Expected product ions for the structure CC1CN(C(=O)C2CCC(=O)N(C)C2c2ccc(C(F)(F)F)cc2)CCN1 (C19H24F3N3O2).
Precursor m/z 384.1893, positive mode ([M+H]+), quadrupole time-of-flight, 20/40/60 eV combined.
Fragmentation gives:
{"msms": {"84.081": [2, "C5H10N+"], "99.092": [5, "C5H11N2+"], "101.108": [2, "C5H13N2+"], "127.087": [16, "C6H11N2O+"], "165.052": 2, "169.134": [9, "C9H17N2O+"], "185.058": [6, "C10H8F3+"], "188.069": [100, "C9H9F3N+"], "197.129": [39, "C10H17N2O2+"], "225.053": [2, "C12H8F3O+"], "256.095": [2, "C13H13F3NO+"], "257.127": [7, "C13H16F3N2+"], "284.090": [4, "C14H13F3NO2+"], "353.148": [2, "C18H20F3N2O2+"], "384.190": [58, "C19H25F3N3O2+"]}}
